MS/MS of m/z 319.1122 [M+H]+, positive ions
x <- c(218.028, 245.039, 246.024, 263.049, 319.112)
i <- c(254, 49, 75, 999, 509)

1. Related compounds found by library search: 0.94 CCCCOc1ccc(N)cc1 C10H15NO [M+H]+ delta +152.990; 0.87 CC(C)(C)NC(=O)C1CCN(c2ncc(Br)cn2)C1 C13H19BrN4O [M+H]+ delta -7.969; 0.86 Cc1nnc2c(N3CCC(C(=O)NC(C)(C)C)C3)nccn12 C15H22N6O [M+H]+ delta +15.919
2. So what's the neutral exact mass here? 318.1038
3. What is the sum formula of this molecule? C16H18N2O3S
4. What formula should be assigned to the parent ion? C16H19N2O3S+
5. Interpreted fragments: 263.049 C12H11N2O3S+; 246.024 C12H8NO3S+; 245.039 C12H9N2O2S+; 218.028 C11H8NO2S+
6. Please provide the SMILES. CC(C)(C)NC(=O)Cc1csc(-c2ccc3c(c2)OCO3)n1
7. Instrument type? Bruker timsTOF Pro 2
8. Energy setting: 20 eV
9. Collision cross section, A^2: 178.2
